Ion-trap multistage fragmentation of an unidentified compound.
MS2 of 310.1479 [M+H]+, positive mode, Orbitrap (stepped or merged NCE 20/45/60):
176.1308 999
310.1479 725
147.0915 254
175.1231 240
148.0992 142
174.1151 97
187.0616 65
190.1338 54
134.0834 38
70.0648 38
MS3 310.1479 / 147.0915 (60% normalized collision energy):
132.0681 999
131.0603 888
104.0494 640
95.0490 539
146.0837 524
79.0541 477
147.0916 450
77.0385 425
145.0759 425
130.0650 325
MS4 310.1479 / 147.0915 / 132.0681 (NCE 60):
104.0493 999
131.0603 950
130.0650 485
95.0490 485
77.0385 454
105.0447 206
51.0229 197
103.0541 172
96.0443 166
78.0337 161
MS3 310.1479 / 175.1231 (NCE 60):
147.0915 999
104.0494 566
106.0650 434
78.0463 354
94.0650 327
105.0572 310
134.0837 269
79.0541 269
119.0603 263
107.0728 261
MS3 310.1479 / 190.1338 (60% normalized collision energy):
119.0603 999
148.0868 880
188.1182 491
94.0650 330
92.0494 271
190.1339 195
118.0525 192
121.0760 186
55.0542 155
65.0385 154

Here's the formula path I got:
C14H18F2N5O+, minus C5H7F2N3O gives C9H11N2+, minus CH3 gives C8H8N2+
C14H18F2N5O+, minus C3H3F2N3O gives C11H15N2+
C14H18F2N5O+, minus C3H2F2N2O gives C11H16N3+
Empirical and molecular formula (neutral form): C14H17F2N5O. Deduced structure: Cc1cc(CNc2nnc(C(F)F)o2)cc(N2CCCC2)n1.
